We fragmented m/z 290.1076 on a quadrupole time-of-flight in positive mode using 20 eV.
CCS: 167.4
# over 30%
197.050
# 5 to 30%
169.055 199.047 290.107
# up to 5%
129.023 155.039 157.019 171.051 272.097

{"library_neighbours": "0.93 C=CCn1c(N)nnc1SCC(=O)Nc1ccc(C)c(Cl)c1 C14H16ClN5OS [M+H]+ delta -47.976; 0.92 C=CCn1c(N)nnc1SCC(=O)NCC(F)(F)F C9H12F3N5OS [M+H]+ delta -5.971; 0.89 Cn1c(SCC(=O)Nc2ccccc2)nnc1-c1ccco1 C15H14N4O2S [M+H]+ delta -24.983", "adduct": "[M+H]+", "candidate_formulas": "C13H15N5OS (+2.0 ppm), C11H17FN3O3P (+4.0 ppm), C10H21F2NO2S2 (+7.4 ppm), C9H21ClFN3O2S (-8.2 ppm); 34 CHNOPSFCl formulas within 10 ppm", "formula": "C13H15N5OS", "fragments": "197.050 C7H9N4OS+, 169.055 C6H9N4S+", "rdbe": "9", "smiles": "C=CCn1c(N)nnc1SCC(=O)Nc1ccccc1", "name": "2-{[5-amino-4-(prop-2-en-1-yl)-4H-1,2,4-triazol-3-yl]sulfanyl}-N-phenylacetamide"}
